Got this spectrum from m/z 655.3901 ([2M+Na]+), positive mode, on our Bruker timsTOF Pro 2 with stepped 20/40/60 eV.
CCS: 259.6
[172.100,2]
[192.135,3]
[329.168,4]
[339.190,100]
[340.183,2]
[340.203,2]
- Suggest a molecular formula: C16H24N6O
- Structure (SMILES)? N(CCc1cn[nH]c1)C(=O)Nc1cc(C)n(C2CCCCC2)n1
